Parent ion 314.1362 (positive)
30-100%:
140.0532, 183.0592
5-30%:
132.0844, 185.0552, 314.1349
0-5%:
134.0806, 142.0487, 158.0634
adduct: [M+H]+
candidate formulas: C12H24ClNO6 (-0.9 ppm), C14H23N3OS2 (+2.1 ppm), C12H20N5O3P (-4.6 ppm), C16H24ClNOS (+7.1 ppm); 36 CHNOPSFCl formulas within 10 ppm
formula: C14H23N3OS2
precursor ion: C14H24N3OS2+
fragments: 183.0592 C8H11N2OS+, 140.0532 C7H10NS+, 132.0844 C6H14NS+
smiles: N(C(=O)N1CCSC(C)(C)C1)C(CC)c1ncc(C)s1
instrument: Bruker timsTOF Pro 2
collision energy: 20 eV
ccs: 173.8
